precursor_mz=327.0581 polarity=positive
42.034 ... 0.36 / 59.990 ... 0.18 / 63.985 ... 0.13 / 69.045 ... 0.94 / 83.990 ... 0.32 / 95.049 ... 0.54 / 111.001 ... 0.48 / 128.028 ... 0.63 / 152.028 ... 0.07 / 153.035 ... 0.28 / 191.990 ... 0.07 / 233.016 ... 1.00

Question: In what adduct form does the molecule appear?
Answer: [M+H]+
Question: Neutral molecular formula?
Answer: C12H14N4O3S2
Question: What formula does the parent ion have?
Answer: C12H15N4O3S2+
Question: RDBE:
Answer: 8
Question: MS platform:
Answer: Orbitrap ID-X
Question: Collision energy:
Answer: NCE 60
